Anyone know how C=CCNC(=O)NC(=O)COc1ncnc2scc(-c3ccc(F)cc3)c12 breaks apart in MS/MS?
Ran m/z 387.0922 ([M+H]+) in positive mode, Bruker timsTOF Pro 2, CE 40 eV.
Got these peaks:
big peaks [30-100%]: m/z 229.024 [C12H6FN2S+] / 259.034 [C13H8FN2OS+]
mid-size peaks [5-30%]: m/z 141.066 [C6H9N2O2+] / 185.052 / 204.028 / 216.028 / 220.024 / 231.038 [C12H8FN2S+] / 247.034 [C12H8FN2OS+] / 261.030 / 287.028 [C14H8FN2O2S+] / 330.034 [C15H9FN3O3S+]
small peaks [0-5%]: m/z 231.019 / 232.022 / 304.056 [C14H11FN3O2S+]
